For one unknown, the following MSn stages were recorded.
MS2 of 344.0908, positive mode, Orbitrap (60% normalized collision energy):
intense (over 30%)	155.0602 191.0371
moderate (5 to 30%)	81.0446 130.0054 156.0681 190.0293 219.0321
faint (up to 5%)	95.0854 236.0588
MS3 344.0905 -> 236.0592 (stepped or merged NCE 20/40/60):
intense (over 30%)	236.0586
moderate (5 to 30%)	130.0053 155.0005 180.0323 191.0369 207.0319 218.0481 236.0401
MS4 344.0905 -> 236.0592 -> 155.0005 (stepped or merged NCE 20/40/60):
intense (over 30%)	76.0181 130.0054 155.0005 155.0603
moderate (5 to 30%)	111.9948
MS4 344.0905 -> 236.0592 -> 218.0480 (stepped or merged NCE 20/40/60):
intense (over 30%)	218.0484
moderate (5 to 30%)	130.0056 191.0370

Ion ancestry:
C16H15ClN5O2+ -(C5H4N2O)-> C11H11ClN3O+ -(H2O)-> C11H9ClN3+
{"adduct": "[M+H]+", "formula": "C16H14ClN5O2", "smiles": "O=C(Cn1cccn1)N1CCc2nc3ccc(Cl)cn3c(=O)c2C1"}
